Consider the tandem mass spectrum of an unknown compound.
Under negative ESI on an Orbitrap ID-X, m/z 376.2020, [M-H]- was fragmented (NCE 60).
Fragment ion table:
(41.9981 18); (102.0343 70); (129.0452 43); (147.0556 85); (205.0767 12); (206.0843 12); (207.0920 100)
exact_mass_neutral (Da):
377.2103
Formula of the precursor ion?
C23H26N3O2-
Major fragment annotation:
207.0920 C14H11N2-, 206.0843 C14H10N2-, 205.0767 C14H9N2-, 129.0452 C8H5N2-, 102.0343 C7H4N-, 41.9981 CNO-
Peak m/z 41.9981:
CNO-
Which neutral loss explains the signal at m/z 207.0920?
C9H15NO2
Is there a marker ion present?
41.9981 = cyanate
Formula:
C23H27N3O2
Index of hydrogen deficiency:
12
Notes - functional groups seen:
amide, alcohol, benzene ring, imidazole
SMILES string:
O=C(NC1CCCCCC1CO)C(c1ccccc1)n1cnc2ccccc21
